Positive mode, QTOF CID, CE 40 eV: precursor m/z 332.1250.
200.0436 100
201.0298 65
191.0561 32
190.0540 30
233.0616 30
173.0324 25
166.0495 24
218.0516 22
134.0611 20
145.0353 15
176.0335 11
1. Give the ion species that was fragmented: [M+H]+
2. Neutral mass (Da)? 331.1168
3. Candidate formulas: C16H17N3O5 (+2.7 ppm), C11H18ClN7O3 (+5.3 ppm), C15H18N5O2P (-6.3 ppm), C11H15F2N7O3 (-8.2 ppm), C12H19FN5O3P (-9.8 ppm); 56 CHNOPSFCl formulas within 10 ppm
4. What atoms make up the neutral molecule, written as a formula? C16H17N3O5
5. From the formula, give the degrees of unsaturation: 10
6. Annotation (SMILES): COC(=O)c1cccc(OCc2noc(C3(C(N)=O)CCC3)n2)c1
